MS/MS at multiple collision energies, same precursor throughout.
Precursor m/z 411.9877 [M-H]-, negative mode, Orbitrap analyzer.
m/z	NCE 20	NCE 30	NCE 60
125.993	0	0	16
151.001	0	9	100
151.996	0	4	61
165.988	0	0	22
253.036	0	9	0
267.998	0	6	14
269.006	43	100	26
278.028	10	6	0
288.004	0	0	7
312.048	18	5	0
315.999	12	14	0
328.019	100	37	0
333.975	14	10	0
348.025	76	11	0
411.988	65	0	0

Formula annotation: C17H13ClFNO4S2. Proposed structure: COC(=O)c1sc2cccc(F)c2c1S(=O)(=O)Nc1ccc(C)c(Cl)c1.
